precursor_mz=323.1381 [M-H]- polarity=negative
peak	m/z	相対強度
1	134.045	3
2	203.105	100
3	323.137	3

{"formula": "C15H16N8O", "precursor_ion": "C15H15N8O-", "fragments": "203.105 C9H11N6-", "name": "N-(pyridin-3-yl)-4-{[1,2,4]triazolo[1,5-a]pyrazin-5-yl}piperazine-1-carboxamide", "smiles": "O=C(Nc1cccnc1)N1CCN(c2cncc3ncnn23)CC1", "instrument": "Bruker timsTOF Pro 2", "collision_energy": "20 eV", "ccs": "181.1"}
